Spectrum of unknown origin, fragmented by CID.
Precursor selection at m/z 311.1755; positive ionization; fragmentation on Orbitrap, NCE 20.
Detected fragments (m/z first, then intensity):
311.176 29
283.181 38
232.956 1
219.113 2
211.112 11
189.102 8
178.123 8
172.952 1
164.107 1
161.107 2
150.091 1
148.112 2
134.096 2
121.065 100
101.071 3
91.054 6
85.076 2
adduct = [M+H]+
fragments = 283.181 C18H23N2O+, 189.102 C11H13N2O+, 178.123 C11H16NO+, 121.065 C8H9O+, 101.071 C4H9N2O+, 91.054 C7H7+
diagnostic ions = 91.054 = benzyl/tropylium
formula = C19H22N2O2
rdbe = 10
groups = lactam; methoxy; tertiary amine; benzene ring; piperazine
smiles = COc1cccc(CN2CCN(Cc3ccccc3)C(=O)C2)c1
